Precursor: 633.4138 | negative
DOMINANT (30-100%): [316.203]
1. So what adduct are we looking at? [2M-H]-
2. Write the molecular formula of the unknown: C18H27N3O2
3. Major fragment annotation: 316.203 C18H26N3O2-
4. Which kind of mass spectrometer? Bruker timsTOF Pro 2
5. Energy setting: 40 eV
6. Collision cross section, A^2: 255.6
